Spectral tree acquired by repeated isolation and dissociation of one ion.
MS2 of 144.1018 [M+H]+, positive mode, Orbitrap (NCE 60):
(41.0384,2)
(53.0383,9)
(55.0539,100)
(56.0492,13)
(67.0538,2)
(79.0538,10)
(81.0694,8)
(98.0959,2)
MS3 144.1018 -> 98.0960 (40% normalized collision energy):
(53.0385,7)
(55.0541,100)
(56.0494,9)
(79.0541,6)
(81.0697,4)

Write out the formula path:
C7H14NO2+ -(CH2O2)-> C6H12N+
Give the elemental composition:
C7H13NO2
Top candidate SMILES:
NC(CC1CCC1)C(=O)O
